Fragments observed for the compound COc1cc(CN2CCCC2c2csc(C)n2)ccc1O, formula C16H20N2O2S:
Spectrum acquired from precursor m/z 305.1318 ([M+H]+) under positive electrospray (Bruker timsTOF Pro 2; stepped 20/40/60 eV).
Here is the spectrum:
"mass","int","label"
"77.039","2","C6H5+"
"94.042","16","C6H6O+"
"111.027","2","C6H7S+"
"122.037","19","C7H6O2+"
"137.060","100","C8H9O2+"
"152.053","12","C8H10NS+"
"169.080","28","C8H13N2S+"
"305.127","6",""
CCS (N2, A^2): 171.4
